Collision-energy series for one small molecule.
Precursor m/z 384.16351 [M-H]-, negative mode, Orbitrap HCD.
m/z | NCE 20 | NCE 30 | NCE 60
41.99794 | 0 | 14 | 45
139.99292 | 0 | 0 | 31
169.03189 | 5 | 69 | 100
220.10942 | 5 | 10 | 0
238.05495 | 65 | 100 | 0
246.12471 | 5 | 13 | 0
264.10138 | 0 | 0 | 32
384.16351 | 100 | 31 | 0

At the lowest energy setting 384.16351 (C22H26NO3S-) is the base peak; at the highest, 169.03189 (C8H9O2S-) is.
{"formula": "C22H27NO3S", "smiles": "CCS(=O)(=O)c1ccc(C(C)NC(=O)C2(c3cccc(C)c3)CCC2)cc1"}
